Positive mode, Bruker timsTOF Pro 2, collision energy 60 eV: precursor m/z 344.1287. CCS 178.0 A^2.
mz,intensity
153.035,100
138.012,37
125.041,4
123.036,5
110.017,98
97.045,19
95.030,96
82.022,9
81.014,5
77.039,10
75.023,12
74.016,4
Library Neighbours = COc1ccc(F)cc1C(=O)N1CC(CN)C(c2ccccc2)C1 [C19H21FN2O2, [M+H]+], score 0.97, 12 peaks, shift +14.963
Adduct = [M+H]+
Neutral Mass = 343.1220
Candidate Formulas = C19H18FNO4 (-1.6 ppm), C10H17F4N7S (+3.5 ppm), C14H22ClN5OS (-5.6 ppm); 66 CHNOPSFCl formulas within 10 ppm
Formula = C19H18FNO4
Fragments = 153.035 C8H6FO2+; 138.012 C7H3FO2+; 110.017 C6H3FO+; 97.045 C6H6F+; 95.030 C6H4F+
Rdbe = 11
Smiles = COc1ccc(F)cc1C(=O)N1CC(C(=O)O)C(c2ccccc2)C1
